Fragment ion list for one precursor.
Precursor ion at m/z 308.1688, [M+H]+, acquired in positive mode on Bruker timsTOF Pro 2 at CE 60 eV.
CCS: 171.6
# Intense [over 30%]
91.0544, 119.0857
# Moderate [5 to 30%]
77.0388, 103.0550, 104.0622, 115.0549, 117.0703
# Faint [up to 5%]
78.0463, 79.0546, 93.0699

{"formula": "C17H25NO2S", "smiles": "Cc1ccc(C)c(CS(=O)C(C)C(=O)NC2CCCC2)c1", "name": "N-cyclopentyl-2-[(2,5-dimethylphenyl)methanesulfinyl]propanamide"}
